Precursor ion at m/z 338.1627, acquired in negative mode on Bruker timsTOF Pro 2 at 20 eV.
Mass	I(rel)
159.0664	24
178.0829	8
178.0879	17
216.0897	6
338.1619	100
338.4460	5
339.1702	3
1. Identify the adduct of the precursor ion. [M-H]-
2. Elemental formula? C18H21N5O2
3. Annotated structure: O=C(CNC(=O)C1CC2CCC1C2)Nc1ccc(-n2cncn2)cc1
4. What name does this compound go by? 2-({bicyclo[2.2.1]heptan-2-yl}formamido)-N-[4-(1H-1,2,4-triazol-1-yl)phenyl]acetamide
